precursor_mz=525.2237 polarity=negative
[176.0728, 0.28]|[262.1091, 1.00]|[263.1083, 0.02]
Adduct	[2M-H]-
Formula	C14H17NO4
Fragments	262.1091 C14H16NO4-; 176.0728 C10H10NO2-
Name	3-[(3,4-dihydro-1H-2-benzopyran-6-yl)formamido]-2-methylpropanoic acid
Smiles	CC(CNC(=O)c1ccc2c(c1)CCOC2)C(=O)O
Instrument	Bruker timsTOF Pro 2
Collision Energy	20/40/60 eV combined
Ccs	215.8
